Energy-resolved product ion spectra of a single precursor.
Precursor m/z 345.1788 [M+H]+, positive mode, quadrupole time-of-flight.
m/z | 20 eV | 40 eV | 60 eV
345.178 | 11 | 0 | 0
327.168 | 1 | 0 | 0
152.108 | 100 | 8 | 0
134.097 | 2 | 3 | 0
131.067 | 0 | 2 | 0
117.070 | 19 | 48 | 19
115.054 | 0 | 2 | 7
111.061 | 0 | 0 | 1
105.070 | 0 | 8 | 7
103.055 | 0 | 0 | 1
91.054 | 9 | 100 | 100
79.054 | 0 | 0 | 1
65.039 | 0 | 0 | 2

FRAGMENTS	117.070 C9H9+; 91.054 C7H7+
FORMULA	C17H23F3N2O2
NAME	3-[(2S)-1-hydroxy-3-phenylpropan-2-yl]-1-[3-(trifluoromethyl)cyclohexyl]urea
SMILES	O=C(NC(CO)Cc1ccccc1)NC1CCCC(C(F)(F)F)C1
